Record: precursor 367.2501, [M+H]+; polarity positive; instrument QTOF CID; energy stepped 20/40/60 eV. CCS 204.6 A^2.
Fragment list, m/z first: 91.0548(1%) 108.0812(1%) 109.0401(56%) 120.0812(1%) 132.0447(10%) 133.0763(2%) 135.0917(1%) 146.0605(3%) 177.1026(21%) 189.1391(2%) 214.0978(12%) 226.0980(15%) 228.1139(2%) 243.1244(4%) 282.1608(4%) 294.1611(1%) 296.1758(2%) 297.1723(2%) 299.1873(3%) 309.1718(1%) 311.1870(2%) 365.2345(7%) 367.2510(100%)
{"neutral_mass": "366.2420", "precursor_ion": "C22H31N4O+", "fragments": "226.0980 C13H12N3O+, 214.0978 C12H12N3O+, 177.1026 C10H13N2O+, 132.0447 C8H6NO+, 109.0401 C5H5N2O+", "formula": "C22H30N4O", "rdbe": "10", "groups": "amide; tertiary amine; benzene ring; pyrazole", "name": "1-cyclopentyl-5-methyl-N-[2-(2-methylpropyl)-2,3-dihydro-1H-isoindol-4-yl]-1H-pyrazole-4-carboxamide", "smiles": "Cc1c(C(=O)Nc2cccc3c2CN(CC(C)C)C3)cnn1C1CCCC1"}
